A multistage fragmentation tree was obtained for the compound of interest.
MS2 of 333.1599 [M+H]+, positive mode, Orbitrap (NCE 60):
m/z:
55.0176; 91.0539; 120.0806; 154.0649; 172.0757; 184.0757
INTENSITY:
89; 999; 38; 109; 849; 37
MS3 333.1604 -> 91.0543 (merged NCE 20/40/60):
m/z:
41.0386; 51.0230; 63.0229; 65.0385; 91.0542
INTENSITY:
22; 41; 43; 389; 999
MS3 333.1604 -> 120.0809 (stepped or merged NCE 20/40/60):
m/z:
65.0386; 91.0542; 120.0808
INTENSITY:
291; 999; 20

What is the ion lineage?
C21H21N2O2+ -(C14H14N2O2)-> C7H7+
C21H21N2O2+ -(C13H11NO2)-> C8H10N+
FORMULA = C21H20N2O2
NAME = N-(2-benzyl-2,3-dihydro-1H-naphtho[1,2-e][1,3]oxazin-10-yl)acetamide
SMILES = C1Oc2ccc3cccc(NC(C)=O)c3c2CN1Cc1ccccc1
